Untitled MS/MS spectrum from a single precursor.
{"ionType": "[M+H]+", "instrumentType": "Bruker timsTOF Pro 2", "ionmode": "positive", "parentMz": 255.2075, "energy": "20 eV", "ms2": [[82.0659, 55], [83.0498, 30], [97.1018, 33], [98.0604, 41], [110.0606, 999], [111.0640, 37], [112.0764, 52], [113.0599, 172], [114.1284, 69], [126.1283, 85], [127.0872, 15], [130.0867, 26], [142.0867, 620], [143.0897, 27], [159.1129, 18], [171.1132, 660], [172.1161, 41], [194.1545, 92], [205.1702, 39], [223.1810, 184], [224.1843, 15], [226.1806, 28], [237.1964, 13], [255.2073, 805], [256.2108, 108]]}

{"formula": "C14H26N2O2", "rdbe": "3", "groups": "amide, methoxy, secondary amine, pyrrolidine", "smiles": "COCC1(C(=O)NC2C(C)(C)C2(C)C)CCNC1"}
